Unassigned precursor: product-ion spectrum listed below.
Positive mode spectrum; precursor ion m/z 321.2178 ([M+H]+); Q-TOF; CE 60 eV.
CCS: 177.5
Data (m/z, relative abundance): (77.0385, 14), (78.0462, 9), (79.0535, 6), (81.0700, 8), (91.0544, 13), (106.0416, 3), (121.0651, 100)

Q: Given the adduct [M+H]+, what is the neutral mass? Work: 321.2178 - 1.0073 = 320.2105 Da.
Elemental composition C18H28N2O3 (+1.7 ppm, RDBE 6), picked from 15 formulas within 10 ppm.
Working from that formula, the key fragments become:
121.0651 C8H9O+, loss of C10H20N2O2; methoxybenzyl
106.0416 C7H6O+, loss of C11H23N2O2
91.0544 C7H7+, loss of C11H22N2O3; benzyl/tropylium
81.0700 C6H9+, loss of C12H20N2O3
79.0535 C6H7+, loss of C12H22N2O3
78.0462 C6H6+, loss of C12H23N2O3
77.0385 C6H5+, loss of C12H24N2O3; phenyl
Pieces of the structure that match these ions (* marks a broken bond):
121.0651 *Cc1ccc(OC)cc1
106.0416 *c1ccc(OC)cc1
91.0544 *Cc1ccc(*)cc1
81.0700 *C1CCC(*)CC1
Our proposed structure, COc1ccc(CCC(C)NC(=O)NC2CCC(O)CC2)cc1, matches the formula C18H28N2O3.
